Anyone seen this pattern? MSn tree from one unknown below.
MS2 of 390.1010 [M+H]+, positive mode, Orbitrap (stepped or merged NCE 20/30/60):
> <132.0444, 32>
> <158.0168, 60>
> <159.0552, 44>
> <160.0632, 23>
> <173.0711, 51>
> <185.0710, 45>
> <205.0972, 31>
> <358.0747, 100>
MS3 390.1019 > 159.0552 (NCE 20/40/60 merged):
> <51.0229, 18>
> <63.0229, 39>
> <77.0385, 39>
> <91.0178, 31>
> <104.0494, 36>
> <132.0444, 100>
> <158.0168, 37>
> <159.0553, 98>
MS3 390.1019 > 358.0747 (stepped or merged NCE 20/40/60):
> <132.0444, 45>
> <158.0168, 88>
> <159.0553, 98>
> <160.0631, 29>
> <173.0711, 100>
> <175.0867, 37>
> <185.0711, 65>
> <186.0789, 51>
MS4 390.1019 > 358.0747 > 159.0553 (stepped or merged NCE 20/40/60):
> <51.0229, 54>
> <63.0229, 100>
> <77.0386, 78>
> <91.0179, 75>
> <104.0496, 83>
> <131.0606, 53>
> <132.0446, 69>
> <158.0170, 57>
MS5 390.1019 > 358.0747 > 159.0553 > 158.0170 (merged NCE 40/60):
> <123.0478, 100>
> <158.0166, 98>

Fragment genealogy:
C19H18ClFN3O3+ -(C10H11ClFNO2)-> C9H7N2O+
C19H18ClFN3O3+ -(CH4O)-> C18H14ClFN3O2+ -(C9H7ClFNO)-> C9H7N2O+
Question: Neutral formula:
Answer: C19H17ClFN3O3
Question: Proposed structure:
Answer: COCc1nc2cc(NC3CCN(c4ccc(F)c(Cl)c4)C3=O)ccc2o1
